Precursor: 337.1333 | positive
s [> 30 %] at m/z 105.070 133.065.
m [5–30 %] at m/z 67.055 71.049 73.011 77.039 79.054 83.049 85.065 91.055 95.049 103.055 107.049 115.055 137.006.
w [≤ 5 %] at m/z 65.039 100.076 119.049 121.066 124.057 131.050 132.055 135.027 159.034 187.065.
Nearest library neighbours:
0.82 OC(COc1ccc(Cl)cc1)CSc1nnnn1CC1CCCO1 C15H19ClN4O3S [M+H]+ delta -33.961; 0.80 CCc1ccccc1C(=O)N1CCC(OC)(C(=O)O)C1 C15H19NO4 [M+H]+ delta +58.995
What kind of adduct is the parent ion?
[M+H]+
What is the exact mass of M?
336.1256
What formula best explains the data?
C15H20N4O3S
Annotate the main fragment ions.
133.065 C9H9O+, 115.055 C9H7+, 107.049 C7H7O+, 105.070 C8H9+, 103.055 C8H7+, 85.065 C5H9O+, 79.054 C6H7+, 77.039 C6H5+
Any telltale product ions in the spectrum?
77.039 = phenyl
Functional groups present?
alcohol, thioether, benzene ring
SMILES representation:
OC(COc1ccccc1)CSc1nnnn1CC1CCCO1
MS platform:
Bruker timsTOF Pro 2
Collision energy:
40 eV
Collision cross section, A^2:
179.7
